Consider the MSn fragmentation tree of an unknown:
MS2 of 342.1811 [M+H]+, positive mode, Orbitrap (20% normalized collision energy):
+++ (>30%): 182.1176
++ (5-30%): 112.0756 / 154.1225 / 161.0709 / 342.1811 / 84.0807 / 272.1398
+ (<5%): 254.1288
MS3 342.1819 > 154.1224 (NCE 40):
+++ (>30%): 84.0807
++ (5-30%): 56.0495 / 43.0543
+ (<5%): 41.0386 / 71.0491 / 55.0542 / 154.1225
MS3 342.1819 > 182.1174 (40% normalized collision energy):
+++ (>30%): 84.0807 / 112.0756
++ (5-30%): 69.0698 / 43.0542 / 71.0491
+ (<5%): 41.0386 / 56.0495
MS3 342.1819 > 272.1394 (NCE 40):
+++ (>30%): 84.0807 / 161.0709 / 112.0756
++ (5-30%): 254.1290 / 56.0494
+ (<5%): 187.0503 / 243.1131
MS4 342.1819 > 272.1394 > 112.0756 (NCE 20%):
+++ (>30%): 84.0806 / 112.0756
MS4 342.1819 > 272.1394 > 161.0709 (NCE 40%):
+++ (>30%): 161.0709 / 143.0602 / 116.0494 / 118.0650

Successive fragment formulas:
C19H24N3O3+ -(C10H8N2O2)-> C9H16NO+
C19H24N3O3+ -(C9H8N2O)-> C10H16NO2+
C19H24N3O3+ -(C4H6O)-> C15H18N3O2+ -(C9H8N2O)-> C6H10NO+
C19H24N3O3+ -(C4H6O)-> C15H18N3O2+ -(C6H9NO)-> C9H9N2O+
1. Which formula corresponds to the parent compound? C19H23N3O3
2. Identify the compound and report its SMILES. CCCC(=O)N1CCCC(C(=O)Nc2cccc3c(=O)[nH]ccc23)C1
